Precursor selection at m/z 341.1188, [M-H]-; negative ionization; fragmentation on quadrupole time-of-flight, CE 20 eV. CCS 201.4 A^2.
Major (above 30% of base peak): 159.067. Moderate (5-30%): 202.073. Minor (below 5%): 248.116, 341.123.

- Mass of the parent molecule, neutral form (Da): 342.1263
- What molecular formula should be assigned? C16H18N6OS
- Product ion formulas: 202.073 C9H8N5O-, 159.067 C8H7N4-
- Please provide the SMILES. Cc1csc(C(C)CNC(=O)Nc2ccc(-n3cccn3)nc2)n1
